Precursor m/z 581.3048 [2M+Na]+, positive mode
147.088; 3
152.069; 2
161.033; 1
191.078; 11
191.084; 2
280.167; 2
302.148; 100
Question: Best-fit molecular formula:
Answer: C14H21N3O3
Question: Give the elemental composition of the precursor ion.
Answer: C28H42N6NaO6+
Question: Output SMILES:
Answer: Cc1nn(C)c(C)c1CC(=O)N(CC(=O)O)CC1CC1
Question: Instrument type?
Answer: Bruker timsTOF Pro 2
Question: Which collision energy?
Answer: 20/40/60 eV combined
Question: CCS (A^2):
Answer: 228.4
